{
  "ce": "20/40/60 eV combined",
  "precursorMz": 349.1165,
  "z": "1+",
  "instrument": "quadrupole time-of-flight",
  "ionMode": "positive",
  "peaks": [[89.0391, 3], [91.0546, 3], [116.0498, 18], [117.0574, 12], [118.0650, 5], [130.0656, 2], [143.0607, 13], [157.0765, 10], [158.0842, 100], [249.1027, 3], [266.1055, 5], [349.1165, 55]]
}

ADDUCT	[M+H]+
FORMULA	C18H15F3N2O2
PRECURSOR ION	C18H16F3N2O2+
GROUPS	benzene ring; pyrimidine; trifluoromethyl
SMILES	Cc1nc(COc2ccccc2OCC(F)(F)F)nc2ccccc12
